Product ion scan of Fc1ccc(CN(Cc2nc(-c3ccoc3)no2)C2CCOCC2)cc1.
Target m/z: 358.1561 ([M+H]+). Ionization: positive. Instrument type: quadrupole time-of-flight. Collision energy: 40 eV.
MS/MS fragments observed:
109.0455 / 1000
178.1030 / 96
222.1294 / 92
